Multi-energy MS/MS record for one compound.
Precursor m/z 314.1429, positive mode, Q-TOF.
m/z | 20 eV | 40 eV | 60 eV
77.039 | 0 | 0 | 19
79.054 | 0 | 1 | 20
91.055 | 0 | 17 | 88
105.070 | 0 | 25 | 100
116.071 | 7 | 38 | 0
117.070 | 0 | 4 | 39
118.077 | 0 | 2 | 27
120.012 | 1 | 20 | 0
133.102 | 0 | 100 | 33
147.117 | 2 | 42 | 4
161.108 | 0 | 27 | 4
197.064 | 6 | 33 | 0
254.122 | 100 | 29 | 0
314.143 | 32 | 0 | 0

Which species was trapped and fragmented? [M+H]+. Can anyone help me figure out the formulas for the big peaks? 254.122 C13H20NO2S+, 197.064 C10H13O2S+, 133.102 C10H13+, 120.012 C3H6NO2S+, 118.077 C9H10+, 117.070 C9H9+, 116.071 C5H10NO2+, 79.054 C6H7+. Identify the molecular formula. C15H23NO4S. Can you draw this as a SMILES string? COCC(=O)NCCS(=O)(=O)c1ccc(C(C)(C)C)cc1.
